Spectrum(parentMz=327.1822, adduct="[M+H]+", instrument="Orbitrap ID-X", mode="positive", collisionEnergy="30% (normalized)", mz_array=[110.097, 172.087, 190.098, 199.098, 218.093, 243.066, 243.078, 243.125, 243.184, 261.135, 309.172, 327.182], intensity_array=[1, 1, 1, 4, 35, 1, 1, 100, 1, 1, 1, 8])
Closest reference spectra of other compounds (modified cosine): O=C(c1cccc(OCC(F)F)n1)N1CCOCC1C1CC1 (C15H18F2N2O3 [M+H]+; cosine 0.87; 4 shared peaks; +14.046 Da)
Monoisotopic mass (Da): 326.1743
Elemental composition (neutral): C18H22N4O2
Annotate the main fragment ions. 243.125 C13H15N4O+, 199.098 C11H11N4+
Please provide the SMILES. O=C(c1ccnc2nc(CC3CC3)[nH]c12)N1CCOCC12CCC2
